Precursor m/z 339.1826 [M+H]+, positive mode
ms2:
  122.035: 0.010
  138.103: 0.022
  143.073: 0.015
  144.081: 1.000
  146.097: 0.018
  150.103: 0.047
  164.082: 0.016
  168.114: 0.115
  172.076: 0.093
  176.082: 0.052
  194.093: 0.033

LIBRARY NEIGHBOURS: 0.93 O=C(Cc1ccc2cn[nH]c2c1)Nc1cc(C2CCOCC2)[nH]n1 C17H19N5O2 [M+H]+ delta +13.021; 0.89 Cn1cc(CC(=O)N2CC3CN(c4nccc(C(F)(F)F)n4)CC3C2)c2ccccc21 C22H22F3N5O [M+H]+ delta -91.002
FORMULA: C19H22N4O2
PRECURSOR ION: C19H23N4O2+
SMILES: n1[nH]c(C2CCOCC2)cc1NC(=O)Cc1cn(C)c2ccccc12
INSTRUMENT: Bruker timsTOF Pro 2
COLLISION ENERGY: 40 eV
CCS: 188.8
